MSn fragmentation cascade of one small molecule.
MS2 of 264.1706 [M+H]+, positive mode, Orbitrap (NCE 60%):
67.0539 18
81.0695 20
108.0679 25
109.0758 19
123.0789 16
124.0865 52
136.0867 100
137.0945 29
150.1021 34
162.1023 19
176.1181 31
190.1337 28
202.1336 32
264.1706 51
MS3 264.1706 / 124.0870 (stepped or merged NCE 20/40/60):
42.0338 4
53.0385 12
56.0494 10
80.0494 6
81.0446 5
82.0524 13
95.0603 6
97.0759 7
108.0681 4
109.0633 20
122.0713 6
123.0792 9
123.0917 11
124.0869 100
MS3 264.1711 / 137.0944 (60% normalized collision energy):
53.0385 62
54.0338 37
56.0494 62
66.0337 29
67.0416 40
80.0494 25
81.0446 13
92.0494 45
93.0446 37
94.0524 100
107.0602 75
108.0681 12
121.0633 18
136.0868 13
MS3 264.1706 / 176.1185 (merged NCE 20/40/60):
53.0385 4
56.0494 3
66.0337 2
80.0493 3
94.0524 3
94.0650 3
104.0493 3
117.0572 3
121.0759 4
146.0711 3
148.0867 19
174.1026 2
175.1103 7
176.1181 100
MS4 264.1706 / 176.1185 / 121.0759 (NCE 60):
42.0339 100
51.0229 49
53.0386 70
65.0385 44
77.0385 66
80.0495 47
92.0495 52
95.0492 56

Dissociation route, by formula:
C14H22N3O2+, minus C8H12O2 gives C6H10N3+
C14H22N3O2+, minus C7H11O2 gives C7H11N3+
C14H22N3O2+, minus C4H8O2 gives C10H14N3+, minus C3H5N gives C7H9N2+
Chemical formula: C14H21N3O2
Suggested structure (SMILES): CCc1cc(N2CCCC(CCC(=O)O)C2)ncn1
